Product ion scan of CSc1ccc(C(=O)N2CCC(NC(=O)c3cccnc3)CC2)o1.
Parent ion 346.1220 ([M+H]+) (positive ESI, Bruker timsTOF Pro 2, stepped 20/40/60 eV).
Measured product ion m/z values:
68.9797,5 [C3HS+]  69.9875,5 [C3H2S+]  78.0342,9 [C5H4N+]  84.0809,4 [C5H10N+]  85.0109,100 [C4H5S+]  87.0068,5  106.0290,18 [C6H4NO+]  113.0058,5 [C5H5OS+]
123.0557,6 [C6H7N2O+]  141.0010,90 [C6H5O2S+]  142.9957,4  223.0909,2 [C11H15N2OS+]  224.0746,7 [C11H14NO2S+]  232.1086,48 [C12H14N3O2+]  346.1222,54 [C17H20N3O3S+]
